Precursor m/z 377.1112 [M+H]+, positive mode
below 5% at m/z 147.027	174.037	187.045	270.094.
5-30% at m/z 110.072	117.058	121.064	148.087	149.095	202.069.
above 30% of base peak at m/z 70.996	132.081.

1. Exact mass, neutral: 376.1028
2. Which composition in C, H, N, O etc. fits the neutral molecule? C17H20N4O2S2
3. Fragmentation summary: 202.069 C12H12NS+, 187.045 C11H9NS+, 174.037 C10H8NS+, 110.072 C5H8N3+
4. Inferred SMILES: c1(CC)ccc(-c2nc(CS(=O)(=O)c3nnc(C)n3CC)cs2)cc1
5. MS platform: Bruker timsTOF Pro 2
6. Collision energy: 60 eV
7. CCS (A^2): 187.4
